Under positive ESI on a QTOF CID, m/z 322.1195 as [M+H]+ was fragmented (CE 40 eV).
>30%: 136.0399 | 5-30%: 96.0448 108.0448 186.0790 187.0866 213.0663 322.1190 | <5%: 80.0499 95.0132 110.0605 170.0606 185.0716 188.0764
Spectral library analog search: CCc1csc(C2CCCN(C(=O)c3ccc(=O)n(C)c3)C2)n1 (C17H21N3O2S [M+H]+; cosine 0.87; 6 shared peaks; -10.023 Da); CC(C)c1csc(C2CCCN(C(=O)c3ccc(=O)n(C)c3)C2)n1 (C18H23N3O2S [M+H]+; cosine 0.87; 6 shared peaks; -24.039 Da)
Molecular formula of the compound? C18H15N3O3
Which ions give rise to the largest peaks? 213.0663 C12H9N2O2+, 187.0866 C11H11N2O+, 136.0399 C7H6NO2+
Assigned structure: Cn1cc(C(=O)Nc2cccc(Oc3ccncc3)c2)ccc1=O
